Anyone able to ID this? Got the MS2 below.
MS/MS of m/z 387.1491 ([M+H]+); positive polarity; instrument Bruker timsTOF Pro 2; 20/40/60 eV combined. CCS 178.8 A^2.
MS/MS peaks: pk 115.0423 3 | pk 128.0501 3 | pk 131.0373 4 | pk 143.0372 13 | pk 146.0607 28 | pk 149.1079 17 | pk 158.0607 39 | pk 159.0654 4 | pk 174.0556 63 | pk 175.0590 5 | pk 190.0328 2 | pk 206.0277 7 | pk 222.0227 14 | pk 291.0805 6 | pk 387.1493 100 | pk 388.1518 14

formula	C19H22N4O3S
groups	methoxy; sulfonamide; benzene ring; pyridine; piperidine; pyrazole
smiles	COc1ccc(S(=O)(=O)N2CCCCC2c2ccnn2C)c2ncccc12
